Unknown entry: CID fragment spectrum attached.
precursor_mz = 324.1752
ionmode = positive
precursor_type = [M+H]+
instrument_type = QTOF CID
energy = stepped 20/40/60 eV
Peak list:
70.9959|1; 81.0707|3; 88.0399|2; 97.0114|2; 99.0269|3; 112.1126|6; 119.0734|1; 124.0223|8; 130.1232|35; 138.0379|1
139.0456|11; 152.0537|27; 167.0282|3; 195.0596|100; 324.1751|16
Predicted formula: C16H25N3O2S
SMILES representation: CN(CC1CCCC1O)C(=O)NCCc1nc(C2CC2)cs1
Which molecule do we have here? 1-[2-(4-cyclopropyl-1,3-thiazol-2-yl)ethyl]-3-[(2-hydroxycyclopentyl)methyl]-3-methylurea
